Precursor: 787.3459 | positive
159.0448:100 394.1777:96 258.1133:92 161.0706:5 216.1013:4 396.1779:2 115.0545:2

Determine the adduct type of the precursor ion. [2M+H]+. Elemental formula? C22H23N3O4. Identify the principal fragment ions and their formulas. 394.1777 C22H24N3O4+, 258.1133 C15H16NO3+, 159.0448 C10H7O2+. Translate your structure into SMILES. CCN(CCC(=O)Nc1ccc(C(N)=O)cc1)C(=O)C1=Cc2ccccc2OC1. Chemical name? 4-{3-[1-(2H-chromen-3-yl)-N-ethylformamido]propanamido}benzamide. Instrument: Bruker timsTOF Pro 2. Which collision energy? 20/40/60 eV combined. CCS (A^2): 270.7.
